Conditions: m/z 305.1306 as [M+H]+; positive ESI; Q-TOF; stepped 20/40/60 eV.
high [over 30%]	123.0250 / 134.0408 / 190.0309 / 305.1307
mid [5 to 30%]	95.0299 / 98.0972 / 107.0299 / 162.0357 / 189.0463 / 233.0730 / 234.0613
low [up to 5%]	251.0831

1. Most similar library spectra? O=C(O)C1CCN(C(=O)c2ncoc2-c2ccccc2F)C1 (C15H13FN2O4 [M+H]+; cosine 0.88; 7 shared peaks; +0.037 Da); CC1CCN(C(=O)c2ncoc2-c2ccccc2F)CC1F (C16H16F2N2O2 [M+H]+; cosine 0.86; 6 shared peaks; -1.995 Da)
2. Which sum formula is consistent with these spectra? C16H17FN2O3
3. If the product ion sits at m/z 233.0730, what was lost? C4H8O
4. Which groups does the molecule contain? amide, benzene ring, morpholine, aryl fluoride
5. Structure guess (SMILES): CC1OCCN(C(=O)c2ncoc2-c2ccc(F)cc2)C1C
6. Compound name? 4-[5-(4-fluorophenyl)-1,3-oxazole-4-carbonyl]-2,3-dimethylmorpholine
